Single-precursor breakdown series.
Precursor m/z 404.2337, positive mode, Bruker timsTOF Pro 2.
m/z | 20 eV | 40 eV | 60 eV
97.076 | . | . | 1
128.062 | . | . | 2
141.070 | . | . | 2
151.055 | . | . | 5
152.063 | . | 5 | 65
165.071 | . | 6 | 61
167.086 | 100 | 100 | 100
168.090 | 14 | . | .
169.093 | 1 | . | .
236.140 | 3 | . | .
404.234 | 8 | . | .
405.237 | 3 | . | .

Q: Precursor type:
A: [M+H]+
Q: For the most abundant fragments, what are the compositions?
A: 167.086 C13H11+; 165.071 C13H9+
Q: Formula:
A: C25H29N3O2
Q: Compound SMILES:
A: CC(NC(=O)CN1CCN(C(c2ccccc2)c2ccccc2)CC1)c1ccco1
Q: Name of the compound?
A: 2-[4-(diphenylmethyl)piperazin-1-yl]-N-[1-(furan-2-yl)ethyl]acetamide
